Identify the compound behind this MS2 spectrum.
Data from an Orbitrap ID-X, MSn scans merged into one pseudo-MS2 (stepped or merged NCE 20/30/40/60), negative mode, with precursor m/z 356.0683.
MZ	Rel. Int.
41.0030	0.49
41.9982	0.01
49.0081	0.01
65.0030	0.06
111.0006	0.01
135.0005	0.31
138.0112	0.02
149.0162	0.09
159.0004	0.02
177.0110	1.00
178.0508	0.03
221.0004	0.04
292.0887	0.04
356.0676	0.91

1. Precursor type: [M-H]-
2. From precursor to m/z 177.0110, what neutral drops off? C9H9NO3
3. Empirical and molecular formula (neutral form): C19H16ClNO4
4. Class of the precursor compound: Benzenoids > Benzene and substituted derivatives > Anilides
5. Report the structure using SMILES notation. COc1cc(NC(=O)c2ccc(-c3ccc(Cl)cc3)o2)cc(OC)c1
